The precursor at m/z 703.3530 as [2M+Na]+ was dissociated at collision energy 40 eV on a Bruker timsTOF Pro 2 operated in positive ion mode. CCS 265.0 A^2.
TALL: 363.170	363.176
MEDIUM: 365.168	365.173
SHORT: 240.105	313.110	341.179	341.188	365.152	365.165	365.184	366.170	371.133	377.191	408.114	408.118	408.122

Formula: C17H28N2O3S
Name: N-tert-butyl-2-{[2-(2,5-dimethylbenzenesulfonyl)ethyl](methyl)amino}acetamide
Smiles: c1cc(C)cc(S(=O)(=O)CCN(C)CC(=O)NC(C)(C)C)c1C
